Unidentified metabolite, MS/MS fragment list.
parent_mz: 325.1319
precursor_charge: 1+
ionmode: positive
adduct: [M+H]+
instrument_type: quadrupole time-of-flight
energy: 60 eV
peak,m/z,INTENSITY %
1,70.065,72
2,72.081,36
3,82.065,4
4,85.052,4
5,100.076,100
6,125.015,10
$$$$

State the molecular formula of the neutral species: C16H21ClN2O3. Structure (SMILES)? c1c(Cl)cccc1OC1CCN(C(=O)C2CN(C)CCO2)C1. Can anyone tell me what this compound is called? 2-[3-(3-chlorophenoxy)pyrrolidine-1-carbonyl]-4-methylmorpholine.
